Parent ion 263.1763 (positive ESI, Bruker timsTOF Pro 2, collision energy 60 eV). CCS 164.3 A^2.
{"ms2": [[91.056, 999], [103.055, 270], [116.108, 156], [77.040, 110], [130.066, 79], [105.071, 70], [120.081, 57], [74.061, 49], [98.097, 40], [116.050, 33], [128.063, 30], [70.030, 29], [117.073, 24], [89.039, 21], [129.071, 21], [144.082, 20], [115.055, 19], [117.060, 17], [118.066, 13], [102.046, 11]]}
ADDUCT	[M+H]+
NEUTRAL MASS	262.1681
PRECURSOR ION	C15H23N2O2+
FRAGMENTS	130.066 C9H8N+, 116.108 C6H14NO+, 103.055 C8H7+, 91.056 C7H7+, 77.040 C6H5+
DIAGNOSTIC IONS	91.056 = benzyl/tropylium; 77.040 = phenyl
FORMULA	C15H22N2O2
RDBE	6
GROUPS	amide, primary amine, benzene ring, morpholine
SMILES	CCC1CN(C(=O)C(CN)c2ccccc2)CCO1
